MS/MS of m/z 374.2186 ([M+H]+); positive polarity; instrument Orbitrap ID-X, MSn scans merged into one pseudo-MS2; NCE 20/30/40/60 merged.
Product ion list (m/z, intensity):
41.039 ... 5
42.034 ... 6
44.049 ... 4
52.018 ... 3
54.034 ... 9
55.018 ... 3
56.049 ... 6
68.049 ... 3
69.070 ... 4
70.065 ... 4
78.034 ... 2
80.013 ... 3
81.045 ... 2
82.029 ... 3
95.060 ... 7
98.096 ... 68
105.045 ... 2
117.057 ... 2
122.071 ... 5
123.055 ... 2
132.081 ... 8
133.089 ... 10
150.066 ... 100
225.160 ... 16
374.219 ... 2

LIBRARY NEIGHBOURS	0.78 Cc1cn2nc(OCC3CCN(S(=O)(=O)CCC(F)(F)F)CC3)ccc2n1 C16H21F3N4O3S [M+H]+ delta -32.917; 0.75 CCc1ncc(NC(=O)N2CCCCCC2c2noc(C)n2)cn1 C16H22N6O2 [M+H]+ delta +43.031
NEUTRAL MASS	373.2114
CANDIDATE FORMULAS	C19H27N5O3 (-0.2 ppm), C15H32FNO8 (+0.3 ppm), C18H35Cl2F2N (-0.4 ppm), C17H32N3O4P (-4.6 ppm); 22 CHNOPSFCl formulas within 5 ppm
FORMULA	C19H27N5O3
SMILES	C1CC(COc2ccc3nc(C)cn3n2)CCN1C(=O)NCC1CCCO1
